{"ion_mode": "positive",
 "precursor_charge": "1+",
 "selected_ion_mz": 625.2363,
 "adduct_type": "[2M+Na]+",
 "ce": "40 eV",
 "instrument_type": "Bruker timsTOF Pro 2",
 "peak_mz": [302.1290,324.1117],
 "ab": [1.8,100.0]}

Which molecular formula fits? C16H16FN3O2.
